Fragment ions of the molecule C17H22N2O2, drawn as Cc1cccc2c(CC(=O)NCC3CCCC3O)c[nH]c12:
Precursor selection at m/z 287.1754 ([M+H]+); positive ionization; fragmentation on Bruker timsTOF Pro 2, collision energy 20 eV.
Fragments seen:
Ion m/z  int (%)
98.097  37
116.108  10
144.081  100
173.108  10
189.104  9
201.103  32
269.166  97
287.177  12
CCS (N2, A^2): 172.4
